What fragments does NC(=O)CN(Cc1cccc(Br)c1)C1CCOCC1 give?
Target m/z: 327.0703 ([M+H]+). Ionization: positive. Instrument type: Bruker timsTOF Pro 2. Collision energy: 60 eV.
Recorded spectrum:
89.0394	227
90.0468	398
168.9654	999
CCS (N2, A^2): 167.4
